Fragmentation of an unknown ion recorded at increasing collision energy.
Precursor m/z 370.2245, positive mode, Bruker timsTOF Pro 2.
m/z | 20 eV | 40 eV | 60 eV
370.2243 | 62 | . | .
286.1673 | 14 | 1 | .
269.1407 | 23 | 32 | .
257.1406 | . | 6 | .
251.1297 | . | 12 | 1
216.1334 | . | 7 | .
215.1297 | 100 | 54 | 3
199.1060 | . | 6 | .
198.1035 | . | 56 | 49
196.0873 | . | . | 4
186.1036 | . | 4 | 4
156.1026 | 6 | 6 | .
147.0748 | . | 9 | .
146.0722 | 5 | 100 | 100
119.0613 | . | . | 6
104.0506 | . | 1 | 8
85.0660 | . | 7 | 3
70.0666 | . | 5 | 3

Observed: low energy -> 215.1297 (C12H15N4+) base peak; high energy -> 146.0722 (C8H8N3+) base peak.
Which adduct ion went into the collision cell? [M+H]+. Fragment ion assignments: 286.1673 C15H20N5O+; 269.1407 C15H17N4O+; 251.1297 C15H15N4+; 215.1297 C12H15N4+; 198.1035 C12H12N3+; 146.0722 C8H8N3+. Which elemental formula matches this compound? C20H27N5O2. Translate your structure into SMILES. CC(C)CC(=O)NCCC(=O)N1CCCC1c1nc(-c2ccccc2)n[nH]1.
